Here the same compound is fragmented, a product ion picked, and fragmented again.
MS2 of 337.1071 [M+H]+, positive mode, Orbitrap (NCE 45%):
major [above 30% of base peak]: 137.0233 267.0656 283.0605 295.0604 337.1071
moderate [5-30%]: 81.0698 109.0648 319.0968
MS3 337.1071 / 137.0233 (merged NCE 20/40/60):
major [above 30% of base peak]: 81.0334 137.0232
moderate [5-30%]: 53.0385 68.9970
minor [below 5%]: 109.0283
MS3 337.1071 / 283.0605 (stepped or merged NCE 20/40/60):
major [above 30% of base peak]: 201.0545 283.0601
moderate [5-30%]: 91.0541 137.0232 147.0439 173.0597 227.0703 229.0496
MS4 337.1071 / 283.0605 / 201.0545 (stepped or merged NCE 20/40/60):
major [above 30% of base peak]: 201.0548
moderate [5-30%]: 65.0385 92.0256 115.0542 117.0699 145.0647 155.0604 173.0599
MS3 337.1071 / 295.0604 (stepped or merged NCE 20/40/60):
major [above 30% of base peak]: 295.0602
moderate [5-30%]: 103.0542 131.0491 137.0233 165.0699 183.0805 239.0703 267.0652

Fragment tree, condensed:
C20H17O5+, minus C4H6 gives C16H11O5+
C20H17O5+, minus C3H6 gives C17H11O5+
{"formula": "C20H16O5", "class": "Isoflavonoids", "name": "Glabrone", "smiles": "CC1(C)C=Cc2c(ccc(-c3coc4cc(O)ccc4c3=O)c2O)O1", "main_family": "Fabaceae"}
